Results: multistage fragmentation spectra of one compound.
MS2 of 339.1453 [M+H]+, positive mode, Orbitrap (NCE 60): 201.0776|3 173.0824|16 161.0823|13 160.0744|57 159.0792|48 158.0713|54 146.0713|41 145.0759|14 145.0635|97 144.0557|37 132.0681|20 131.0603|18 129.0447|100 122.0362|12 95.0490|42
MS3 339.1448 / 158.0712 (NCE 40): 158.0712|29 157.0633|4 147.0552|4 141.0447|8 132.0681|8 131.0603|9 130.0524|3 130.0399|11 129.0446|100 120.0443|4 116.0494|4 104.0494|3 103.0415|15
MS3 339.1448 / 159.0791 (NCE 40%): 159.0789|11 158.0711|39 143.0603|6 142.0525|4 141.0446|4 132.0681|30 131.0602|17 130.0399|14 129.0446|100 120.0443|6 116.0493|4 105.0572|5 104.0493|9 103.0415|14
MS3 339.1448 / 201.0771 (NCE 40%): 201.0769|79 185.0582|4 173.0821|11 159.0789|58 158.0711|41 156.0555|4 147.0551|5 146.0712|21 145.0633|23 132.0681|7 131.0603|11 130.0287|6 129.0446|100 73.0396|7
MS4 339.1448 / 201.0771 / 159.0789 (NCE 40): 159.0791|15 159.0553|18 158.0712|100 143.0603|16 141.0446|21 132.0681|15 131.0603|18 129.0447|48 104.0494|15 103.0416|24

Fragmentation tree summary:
C18H19N4O3+, minus C9H11NO3 gives C9H8N3+
C18H19N4O3+, minus C9H10NO3 gives C9H9N3+
C18H19N4O3+, minus C8H10O2 gives C10H9N4O+, minus CNO gives C9H9N3+
formula	C18H18N4O3
smiles	CCOc1ccccc1OCC(=O)NN=C1N=C(N)c2ccccc21
